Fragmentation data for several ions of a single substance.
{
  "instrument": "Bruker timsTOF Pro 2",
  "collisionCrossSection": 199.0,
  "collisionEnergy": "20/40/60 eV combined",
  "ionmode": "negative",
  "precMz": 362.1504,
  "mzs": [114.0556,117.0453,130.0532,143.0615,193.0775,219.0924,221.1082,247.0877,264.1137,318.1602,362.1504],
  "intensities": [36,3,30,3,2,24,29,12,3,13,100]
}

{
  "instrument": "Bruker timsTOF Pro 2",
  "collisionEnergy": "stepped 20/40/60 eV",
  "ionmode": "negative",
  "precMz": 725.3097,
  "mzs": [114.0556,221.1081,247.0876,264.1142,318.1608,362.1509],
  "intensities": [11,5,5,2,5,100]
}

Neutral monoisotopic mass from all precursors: 363.1577 from 362.1504 as [M-H]-, 363.1585 from 725.3097 as [2M-H]-.
1. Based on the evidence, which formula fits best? C21H21N3O3
2. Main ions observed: from the [M-H]- precursor, 318.1602 C20H20N3O-, 247.0877 C16H11N2O-, 221.1082 C15H13N2-, 219.0924 C15H11N2-, 114.0556 C5H8NO2-
3. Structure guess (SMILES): c1cccc(-n2c(CCC(=O)N3CCC(C(=O)O)C3)nc3ccccc32)c1
